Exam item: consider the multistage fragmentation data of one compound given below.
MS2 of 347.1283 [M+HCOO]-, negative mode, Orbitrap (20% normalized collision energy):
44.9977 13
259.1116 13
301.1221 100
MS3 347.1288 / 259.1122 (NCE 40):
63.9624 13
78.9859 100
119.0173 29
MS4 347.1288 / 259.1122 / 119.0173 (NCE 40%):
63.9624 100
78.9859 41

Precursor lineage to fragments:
C14H23N2O6S-, minus C3H4O3 gives C11H19N2O3S-, minus C7H12N2O gives C4H7O2S-
{"formula": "C13H22N2O4S", "name": "1-acetyl-N-[(1-methanesulfonylcyclopropyl)methyl]piperidine-2-carboxamide", "smiles": "CC(=O)N1CCCCC1C(=O)NCC1(S(C)(=O)=O)CC1"}
